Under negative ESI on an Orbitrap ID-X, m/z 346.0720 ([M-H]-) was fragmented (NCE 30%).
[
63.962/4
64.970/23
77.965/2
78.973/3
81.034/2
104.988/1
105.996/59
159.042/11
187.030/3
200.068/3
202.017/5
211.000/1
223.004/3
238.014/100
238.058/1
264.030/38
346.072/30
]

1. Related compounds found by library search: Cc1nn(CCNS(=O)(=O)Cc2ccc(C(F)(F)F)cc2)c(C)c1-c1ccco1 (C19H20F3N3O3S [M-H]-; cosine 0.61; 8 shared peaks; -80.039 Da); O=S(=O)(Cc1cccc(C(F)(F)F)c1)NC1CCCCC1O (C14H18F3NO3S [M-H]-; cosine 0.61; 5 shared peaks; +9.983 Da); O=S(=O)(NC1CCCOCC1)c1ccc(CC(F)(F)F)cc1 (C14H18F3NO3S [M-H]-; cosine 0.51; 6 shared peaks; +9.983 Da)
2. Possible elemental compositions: C8H20Cl2N7O2P (-0.1 ppm), C12H14F5NO5 (+0.2 ppm), C8H13F4N7O2S (+1.5 ppm), C15H16F3NO3S (-2.9 ppm); 49 CHNOPSFCl formulas within 5 ppm
3. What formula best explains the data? C15H16F3NO3S
4. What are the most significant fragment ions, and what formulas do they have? 264.030 C13H8F2NOS-, 105.996 C2H4NO2S-, 64.970 HO2S-
5. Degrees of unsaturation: 7
6. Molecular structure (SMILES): CC(Cc1ccco1)NS(=O)(=O)Cc1ccc(C(F)(F)F)cc1
